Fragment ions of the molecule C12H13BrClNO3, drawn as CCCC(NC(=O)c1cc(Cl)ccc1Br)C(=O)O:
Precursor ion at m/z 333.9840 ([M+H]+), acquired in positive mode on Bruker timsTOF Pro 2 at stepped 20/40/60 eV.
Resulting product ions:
74.014	3
75.022	2
109.992	9
188.910	33
216.906	64
218.904	100
287.975	8
